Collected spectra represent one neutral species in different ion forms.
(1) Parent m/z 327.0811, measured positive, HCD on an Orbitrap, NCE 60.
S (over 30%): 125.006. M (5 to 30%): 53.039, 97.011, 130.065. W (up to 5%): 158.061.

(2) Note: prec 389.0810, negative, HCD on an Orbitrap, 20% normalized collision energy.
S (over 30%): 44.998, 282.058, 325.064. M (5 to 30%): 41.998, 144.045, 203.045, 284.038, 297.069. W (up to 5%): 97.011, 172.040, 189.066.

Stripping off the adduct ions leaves 344.0844 from 327.0811 as [M+H-H2O]+, 344.0828 from 389.0810 as [M+HCOO]-.
Question: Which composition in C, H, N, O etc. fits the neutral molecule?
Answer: C17H16N2O4S
Question: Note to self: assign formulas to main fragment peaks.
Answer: from the [M+H-H2O]+ precursor, 130.065 C9H8N+, 125.006 C6H5OS+, 97.011 C5H5S+
Question: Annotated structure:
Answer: Cc1ccc(C(=O)CC2(O)C(=O)N(CC(N)=O)c3ccccc32)s1
Question: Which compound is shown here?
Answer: 2-{3-hydroxy-3-[2-(5-methylthiophen-2-yl)-2-oxoethyl]-2-oxo-2,3-dihydro-1H-indol-1-yl}acetamide
